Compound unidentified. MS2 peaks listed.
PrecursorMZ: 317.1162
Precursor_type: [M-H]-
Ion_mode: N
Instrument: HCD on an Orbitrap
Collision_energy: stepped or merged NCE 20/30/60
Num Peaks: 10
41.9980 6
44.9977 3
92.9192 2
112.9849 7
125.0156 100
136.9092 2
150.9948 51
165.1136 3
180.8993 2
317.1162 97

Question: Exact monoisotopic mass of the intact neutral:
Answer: 318.1247
Question: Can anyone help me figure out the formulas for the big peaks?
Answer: 41.9980 CNO-
Question: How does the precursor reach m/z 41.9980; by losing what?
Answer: C15H18ClN3
Question: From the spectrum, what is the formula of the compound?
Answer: C16H19ClN4O
Question: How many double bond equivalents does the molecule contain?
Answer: 9
Question: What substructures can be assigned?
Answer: amide; benzene ring; pyrazole; aryl chloride
Question: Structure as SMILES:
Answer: n1(CC)nc(C)c(C=NNC(=O)Cc2ccc(Cl)cc2)c1C
